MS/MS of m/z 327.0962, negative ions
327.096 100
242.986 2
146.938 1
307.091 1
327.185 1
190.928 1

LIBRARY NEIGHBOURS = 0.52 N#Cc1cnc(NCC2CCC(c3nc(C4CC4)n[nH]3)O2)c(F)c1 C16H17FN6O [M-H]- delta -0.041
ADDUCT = [M-H]-
NEUTRAL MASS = 328.1035
CANDIDATE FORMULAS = C15H15F3N2O3 (0.0 ppm), C19H18FO2P (+1.9 ppm), C10H18F6N2OS (-2.8 ppm), C18H17FN2OS (-3.3 ppm); 39 CHNOPSFCl formulas within 5 ppm
FORMULA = C15H15F3N2O3
SMILES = O=C(c1cc(O)ccc1C(F)(F)F)N1CCN(C2CC2)C(=O)C1
INSTRUMENT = Orbitrap ID-X
COLLISION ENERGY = NCE 20%
